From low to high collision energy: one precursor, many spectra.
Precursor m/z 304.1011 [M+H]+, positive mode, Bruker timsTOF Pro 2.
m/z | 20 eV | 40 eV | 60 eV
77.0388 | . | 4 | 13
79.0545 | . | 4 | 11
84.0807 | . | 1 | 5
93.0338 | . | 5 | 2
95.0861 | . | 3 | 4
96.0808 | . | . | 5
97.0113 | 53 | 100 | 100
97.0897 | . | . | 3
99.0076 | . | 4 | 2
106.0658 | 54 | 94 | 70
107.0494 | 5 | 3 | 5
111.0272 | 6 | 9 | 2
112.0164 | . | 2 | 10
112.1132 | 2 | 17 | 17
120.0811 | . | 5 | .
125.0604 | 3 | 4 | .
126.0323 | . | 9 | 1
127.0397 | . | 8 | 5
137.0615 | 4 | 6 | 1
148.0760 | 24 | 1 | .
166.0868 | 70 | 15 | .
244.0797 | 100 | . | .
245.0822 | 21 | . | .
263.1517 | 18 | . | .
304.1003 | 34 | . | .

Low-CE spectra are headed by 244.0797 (C14H14NOS+); high-CE spectra are headed by 97.0113 (C5H5S+).
FRAGMENTS	244.0797 C14H14NOS+, 166.0868 C9H12NO2+, 148.0760 C9H10NO+, 106.0658 C7H8N+, 97.0113 C5H5S+, 79.0545 C6H7+, 77.0388 C6H5+
FORMULA	C16H17NO3S
SMILES	O=C(O)CCc1ccc(NC(=O)CCc2cccs2)cc1
